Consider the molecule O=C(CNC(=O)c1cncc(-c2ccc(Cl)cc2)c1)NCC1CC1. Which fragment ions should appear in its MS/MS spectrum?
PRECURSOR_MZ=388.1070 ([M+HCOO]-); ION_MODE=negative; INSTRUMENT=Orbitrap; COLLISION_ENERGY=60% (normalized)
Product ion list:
**large (30-100%)** 41.9981 [CNO-], 153.0663 [C7H9N2O2-], 188.0265 [C11H7ClN-]
**medium (5-30%)** 125.0715 [C6H9N2O-], 44.9977, 232.0162
**small (0-5%)** 243.0328 [C13H8ClN2O-], 98.0607 [C5H8NO-], 227.0373 [C13H8ClN2-], 218.0370 [C12H9ClNO-], 245.0479 [C13H10ClN2O-], 209.0715 [C13H9N2O-], 191.0611 [C13H7N2-], 133.0401 [C7H5N2O-], 197.0714 [C12H9N2O-]
